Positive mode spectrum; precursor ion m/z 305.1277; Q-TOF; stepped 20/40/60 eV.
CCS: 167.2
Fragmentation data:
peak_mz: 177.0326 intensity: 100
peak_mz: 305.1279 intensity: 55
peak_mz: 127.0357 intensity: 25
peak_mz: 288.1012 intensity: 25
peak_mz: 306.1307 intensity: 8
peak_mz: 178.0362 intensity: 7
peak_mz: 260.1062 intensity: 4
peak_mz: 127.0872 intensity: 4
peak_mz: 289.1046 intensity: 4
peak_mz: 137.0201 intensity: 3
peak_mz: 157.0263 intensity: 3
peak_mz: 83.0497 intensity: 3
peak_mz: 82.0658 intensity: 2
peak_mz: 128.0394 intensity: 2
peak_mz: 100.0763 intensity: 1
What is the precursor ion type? [M+H]+. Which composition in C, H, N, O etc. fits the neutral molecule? C14H16F4N2O. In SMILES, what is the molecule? CC1CN(Cc2ccc(F)c(C(F)(F)F)c2)CC1C(N)=O.
